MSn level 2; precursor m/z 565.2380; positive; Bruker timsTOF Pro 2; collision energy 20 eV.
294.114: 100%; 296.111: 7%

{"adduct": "[2M+Na]+", "formula": "C13H21NO3S", "precursor_ion": "C26H42N2NaO6S2+", "fragments": "294.114 C13H21NNaO3S+"}
